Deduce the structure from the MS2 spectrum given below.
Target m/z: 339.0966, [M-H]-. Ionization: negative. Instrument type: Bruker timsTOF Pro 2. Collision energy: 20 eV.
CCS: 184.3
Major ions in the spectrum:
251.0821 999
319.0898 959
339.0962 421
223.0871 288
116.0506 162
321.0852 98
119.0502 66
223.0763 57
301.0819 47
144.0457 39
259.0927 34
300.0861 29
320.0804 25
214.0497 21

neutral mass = 340.1035
precursor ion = C16H14F3N2O3-
neutral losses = H2O (water) to 321.0852; FH (hydrogen fluoride) to 319.0898
formula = C16H15F3N2O3
rdbe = 9
smiles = O=C(NCc1ccccc1CO)c1cccc(OCC(F)(F)F)n1
